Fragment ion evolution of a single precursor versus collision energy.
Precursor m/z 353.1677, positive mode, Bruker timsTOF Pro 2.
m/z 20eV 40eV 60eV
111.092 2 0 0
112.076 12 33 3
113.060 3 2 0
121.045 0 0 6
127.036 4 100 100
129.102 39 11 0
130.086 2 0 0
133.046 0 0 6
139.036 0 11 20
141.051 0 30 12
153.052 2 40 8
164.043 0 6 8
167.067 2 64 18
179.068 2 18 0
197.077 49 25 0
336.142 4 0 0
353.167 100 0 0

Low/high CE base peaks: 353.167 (C18H23F2N2O3+) / 127.036 (C7H5F2+).
Adduct	[M+H]+
Formula	C18H22F2N2O3
Smiles	CC1NC(=O)CCC1NC(=O)C1(c2ccc(F)cc2F)CCOCC1
Name	4-(2,4-difluorophenyl)-N-(2-methyl-6-oxopiperidin-3-yl)oxane-4-carboxamide
